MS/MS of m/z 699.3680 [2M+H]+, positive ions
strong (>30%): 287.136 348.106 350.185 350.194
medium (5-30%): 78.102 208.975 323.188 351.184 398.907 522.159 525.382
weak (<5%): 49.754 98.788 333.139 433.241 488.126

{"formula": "C21H23N3O2", "fragments": "350.185 C21H24N3O2+", "instrument": "Bruker timsTOF Pro 2", "collision_energy": "40 eV", "ccs": "244.6"}
